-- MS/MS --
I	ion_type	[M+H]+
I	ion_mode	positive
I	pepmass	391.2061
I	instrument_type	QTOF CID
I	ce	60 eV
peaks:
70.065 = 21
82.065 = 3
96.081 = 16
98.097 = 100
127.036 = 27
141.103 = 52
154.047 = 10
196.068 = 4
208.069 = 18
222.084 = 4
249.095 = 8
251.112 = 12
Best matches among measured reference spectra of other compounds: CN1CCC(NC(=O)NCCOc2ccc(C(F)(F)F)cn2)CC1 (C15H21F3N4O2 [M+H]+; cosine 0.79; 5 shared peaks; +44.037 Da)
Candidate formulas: C16H33F2O6P (+1.4 ppm), C19H24F2N6O (+2.2 ppm), C13H26N8O6 (+3.3 ppm); 79 CHNOPSFCl formulas within 10 ppm
From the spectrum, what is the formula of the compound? C19H24F2N6O
Functional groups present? tertiary amine, urea, benzene ring, pyrrolidine, aryl fluoride
Compound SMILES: CN1CCCC1CNC(=O)N1CCn2c(Cc3cccc(F)c3F)nnc2C1
